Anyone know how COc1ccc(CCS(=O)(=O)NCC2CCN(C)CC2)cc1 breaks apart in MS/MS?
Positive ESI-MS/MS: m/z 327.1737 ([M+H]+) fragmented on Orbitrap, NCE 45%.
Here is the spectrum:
over 30%: 112.112 [C7H14N+] 135.080 [C9H11O+] | 5 to 30%: 105.069 [C8H9+] 327.174 [C16H27N2O3S+] | up to 5%: 79.054 [C6H7+] 120.056 [C8H8O+] 144.084 [C7H14NS+] 172.079 [C8H14NOS+]
